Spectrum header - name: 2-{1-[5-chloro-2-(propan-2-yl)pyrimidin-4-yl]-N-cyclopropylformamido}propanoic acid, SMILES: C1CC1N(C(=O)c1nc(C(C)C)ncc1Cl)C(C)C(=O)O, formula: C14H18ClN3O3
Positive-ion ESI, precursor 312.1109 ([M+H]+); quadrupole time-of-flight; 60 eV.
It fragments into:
84.0815 8
85.9803 100
112.9909 92
155.0378 27
156.0449 26
169.0524 5
171.0688 20
181.0540 5
CCS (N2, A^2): 164.6
